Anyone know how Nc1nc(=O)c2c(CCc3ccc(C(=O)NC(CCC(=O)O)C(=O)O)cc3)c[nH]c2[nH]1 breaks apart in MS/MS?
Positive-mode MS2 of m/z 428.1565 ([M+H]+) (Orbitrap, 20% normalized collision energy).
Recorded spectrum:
**MAJOR** 299.1156
**MODERATE** 281.1048
**MINOR** 163.0624, 428.1591
